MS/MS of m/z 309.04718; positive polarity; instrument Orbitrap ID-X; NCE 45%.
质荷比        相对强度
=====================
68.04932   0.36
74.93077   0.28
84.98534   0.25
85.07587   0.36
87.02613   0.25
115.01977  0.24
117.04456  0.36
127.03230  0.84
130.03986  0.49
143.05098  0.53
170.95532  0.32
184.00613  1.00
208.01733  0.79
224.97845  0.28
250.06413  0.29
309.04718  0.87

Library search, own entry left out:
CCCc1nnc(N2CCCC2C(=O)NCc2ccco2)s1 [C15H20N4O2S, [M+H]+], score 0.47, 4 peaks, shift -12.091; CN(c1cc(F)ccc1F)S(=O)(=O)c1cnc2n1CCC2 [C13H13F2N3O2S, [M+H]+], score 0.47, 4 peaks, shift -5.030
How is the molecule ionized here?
[M+H]+
Monoisotopic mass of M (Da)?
308.0402
Which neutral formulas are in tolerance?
C17H6F2N2O2 (+0.6 ppm), C12H12N4O2S2 (-0.9 ppm), C7H15F2N2O5PS (-2.7 ppm), C8H12ClF3N2O5 (+4.0 ppm), C6H18Cl2N6S2 (-4.0 ppm); 46 CHNOPSFCl formulas within 5 ppm
Formula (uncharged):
C12H12N4O2S2
Ion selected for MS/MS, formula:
C12H13N4O2S2+
SMILES:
CCCc1nnc(NC2=NS(=O)(=O)c3ccccc32)s1
